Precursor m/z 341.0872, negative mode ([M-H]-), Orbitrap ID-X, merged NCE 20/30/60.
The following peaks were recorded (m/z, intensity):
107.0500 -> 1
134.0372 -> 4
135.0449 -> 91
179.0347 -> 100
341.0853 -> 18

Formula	C15H18O9
Fragments	179.0347 C9H7O4-, 135.0449 C8H7O2-, 134.0372 C8H6O2-
Rdbe	7
Class	Carbohydrates and carbohydrate conjugates
Groups	carboxylic acid; phenol; alcohol; glycoside; benzene ring
Name	Caffeic acid 3-glucoside
Smiles	O=C(O)C=Cc1ccc(O)c(OC2OC(CO)C(O)C(O)C2O)c1
